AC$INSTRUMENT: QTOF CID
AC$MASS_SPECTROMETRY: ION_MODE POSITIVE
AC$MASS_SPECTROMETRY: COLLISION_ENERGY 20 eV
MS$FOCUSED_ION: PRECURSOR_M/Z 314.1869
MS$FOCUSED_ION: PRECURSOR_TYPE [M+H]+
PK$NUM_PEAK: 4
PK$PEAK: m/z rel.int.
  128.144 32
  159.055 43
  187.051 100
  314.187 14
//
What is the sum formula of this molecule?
C18H23N3O2
Identity:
2-[2-(4-ethylazepan-1-yl)-2-oxoethyl]-1,2-dihydrophthalazin-1-one
Please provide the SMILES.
CCC1CCCN(C(=O)Cn2ncc3ccccc3c2=O)CC1
